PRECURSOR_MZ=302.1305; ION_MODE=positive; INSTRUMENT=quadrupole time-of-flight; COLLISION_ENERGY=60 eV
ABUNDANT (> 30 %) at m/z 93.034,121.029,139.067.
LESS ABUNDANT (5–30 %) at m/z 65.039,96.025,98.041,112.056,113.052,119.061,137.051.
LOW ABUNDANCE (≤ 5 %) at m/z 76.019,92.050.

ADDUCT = [M+H]+
FORMULA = C16H16FN3O2
SMILES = O=C(c1ccccc1O)N1CCN(c2ncccc2F)CC1
NAME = 2-[4-(3-fluoropyridin-2-yl)piperazine-1-carbonyl]phenol
